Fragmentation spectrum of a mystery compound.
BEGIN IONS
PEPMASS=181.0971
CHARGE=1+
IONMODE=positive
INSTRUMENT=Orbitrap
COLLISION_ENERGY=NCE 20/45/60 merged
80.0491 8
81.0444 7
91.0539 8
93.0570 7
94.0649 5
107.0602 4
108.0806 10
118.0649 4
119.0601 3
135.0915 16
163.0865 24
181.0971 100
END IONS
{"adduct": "[M+H]+", "formula": "C9H12N2O2", "smiles": "C1CCCc2c(C(=O)O)n[nH]c2C1"}
